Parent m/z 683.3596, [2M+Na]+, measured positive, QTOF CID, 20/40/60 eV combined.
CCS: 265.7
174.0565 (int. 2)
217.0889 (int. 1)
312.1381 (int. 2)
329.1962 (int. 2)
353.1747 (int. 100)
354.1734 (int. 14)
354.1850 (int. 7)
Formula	C18H23FN4O
Precursor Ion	C36H46F2N8NaO2+
Fragments	353.1747 C18H23FN4NaO+
Smiles	Cn1ccnc1CNC(=O)C1CCCN(Cc2cccc(F)c2)C1
Name	1-[(3-fluorophenyl)methyl]-N-[(1-methyl-1H-imidazol-2-yl)methyl]piperidine-3-carboxamide
